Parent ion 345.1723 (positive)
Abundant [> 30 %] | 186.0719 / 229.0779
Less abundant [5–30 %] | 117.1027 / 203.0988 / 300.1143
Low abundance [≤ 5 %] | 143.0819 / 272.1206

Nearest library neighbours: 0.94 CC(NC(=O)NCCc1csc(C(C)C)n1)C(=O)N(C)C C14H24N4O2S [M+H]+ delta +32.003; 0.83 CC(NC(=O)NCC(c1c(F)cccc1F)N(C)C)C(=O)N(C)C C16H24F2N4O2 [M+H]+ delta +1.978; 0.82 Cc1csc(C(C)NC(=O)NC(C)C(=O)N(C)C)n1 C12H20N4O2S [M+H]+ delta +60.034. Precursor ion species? [M+H]+. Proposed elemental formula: C18H21FN4O2. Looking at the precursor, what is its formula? C18H22FN4O2+. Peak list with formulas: 300.1143 C16H15FN3O2+, 229.0779 C13H10FN2O+, 203.0988 C12H12FN2+, 186.0719 C12H9FN+, 117.1027 C5H13N2O+. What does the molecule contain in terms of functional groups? amide, urea, benzene ring, pyridine, aryl fluoride. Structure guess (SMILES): CC(NC(=O)NC(c1cccc(F)c1)c1ccccn1)C(=O)N(C)C. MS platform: Bruker timsTOF Pro 2. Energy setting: 20 eV. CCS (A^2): 181.5.
